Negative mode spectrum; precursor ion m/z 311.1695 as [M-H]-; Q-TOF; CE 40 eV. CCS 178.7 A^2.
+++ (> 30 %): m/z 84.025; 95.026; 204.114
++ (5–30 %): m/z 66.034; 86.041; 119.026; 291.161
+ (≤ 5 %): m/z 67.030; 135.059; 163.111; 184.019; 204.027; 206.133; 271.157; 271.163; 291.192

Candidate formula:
C15H22F2N4O
Give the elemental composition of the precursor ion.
C15H21F2N4O-
Assign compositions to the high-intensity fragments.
291.161 C15H20FN4O-; 204.114 C11H14N3O-; 86.041 C4H5FN-; 84.025 C4H3FN-; 66.034 C4H4N-
Losses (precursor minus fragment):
FH (hydrogen fluoride) to 291.161
Structure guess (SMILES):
Cn1cc(NC(=O)N2CCC(F)(F)C2)c(C2CCCCC2)n1
